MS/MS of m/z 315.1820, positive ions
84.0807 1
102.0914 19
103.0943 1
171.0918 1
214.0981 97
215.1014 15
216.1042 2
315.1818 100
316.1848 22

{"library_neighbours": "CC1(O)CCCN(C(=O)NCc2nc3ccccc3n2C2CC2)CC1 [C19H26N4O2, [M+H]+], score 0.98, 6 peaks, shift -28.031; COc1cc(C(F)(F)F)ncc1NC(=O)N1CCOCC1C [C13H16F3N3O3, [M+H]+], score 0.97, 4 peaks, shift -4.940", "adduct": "[M+H]+", "neutral_mass": "314.1743", "candidate_formulas": "C17H22N4O2 (+1.4 ppm), C12H25F3N4S (-1.5 ppm), C17H30OS2 (+2.9 ppm), C10H19FN10O (+6.3 ppm), C10H27FN6S2 (+7.8 ppm); 28 CHNOPSFCl formulas within 10 ppm", "formula": "C17H22N4O2", "fragments": "214.0981 C12H12N3O+, 102.0914 C5H12NO+", "smiles": "CC(NC(=O)N1CCCC1CO)c1cccc(-n2ccnc2)c1", "name": "(2R)-2-(hydroxymethyl)-N-{1-[3-(1H-imidazol-1-yl)phenyl]ethyl}pyrrolidine-1-carboxamide", "instrument": "Bruker timsTOF Pro 2", "collision_energy": "20 eV", "ccs": "174.4"}
